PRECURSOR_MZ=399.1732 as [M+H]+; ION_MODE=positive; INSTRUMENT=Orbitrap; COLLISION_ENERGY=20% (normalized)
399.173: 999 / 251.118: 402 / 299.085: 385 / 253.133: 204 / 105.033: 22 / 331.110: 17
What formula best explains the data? C22H26N2O3S
functional_groups: amide, aniline nitrogen, sulfonamide, benzene ring
Q: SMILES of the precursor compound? C1CCCCC1S(=O)(=O)Nc1ccc2c(c1)N(C(=O)c1ccccc1)CCC2
